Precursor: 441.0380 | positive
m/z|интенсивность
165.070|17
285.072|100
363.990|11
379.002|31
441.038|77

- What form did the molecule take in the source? [M+H]+
- Enter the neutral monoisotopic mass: 440.0296
- Best-fit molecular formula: C17H15BrF2N4O3
- Loss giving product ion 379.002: C2H6O2
- Name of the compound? Binimetinib
- Annotated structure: Cn1cnc2c(F)c(Nc3ccc(Br)cc3F)c(C(=O)NOCCO)cc21
- MS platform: Orbitrap ID-X
- CE: NCE 20
